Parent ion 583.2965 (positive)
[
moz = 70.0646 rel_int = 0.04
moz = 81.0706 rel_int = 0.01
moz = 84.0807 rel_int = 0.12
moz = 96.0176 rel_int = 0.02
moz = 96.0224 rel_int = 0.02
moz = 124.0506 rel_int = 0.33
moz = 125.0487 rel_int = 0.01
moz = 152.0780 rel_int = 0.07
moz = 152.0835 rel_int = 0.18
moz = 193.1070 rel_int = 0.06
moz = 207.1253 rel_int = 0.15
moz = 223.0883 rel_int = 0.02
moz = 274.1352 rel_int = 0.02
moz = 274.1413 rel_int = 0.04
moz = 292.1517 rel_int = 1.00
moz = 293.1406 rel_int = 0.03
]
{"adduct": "[2M+H]+", "formula": "C12H17N7O2", "precursor_ion": "C24H35N14O4+", "fragments": "292.1517 C12H18N7O2+, 207.1253 C10H15N4O+, 152.0835 C7H10N3O+, 124.0506 C5H6N3O+, 84.0807 C5H10N+", "smiles": "CCn1ncc(C(=O)N2CCCCC2c2nc(=O)[nH][nH]2)n1", "instrument": "Bruker timsTOF Pro 2", "collision_energy": "stepped 20/40/60 eV", "ccs": "242.9"}
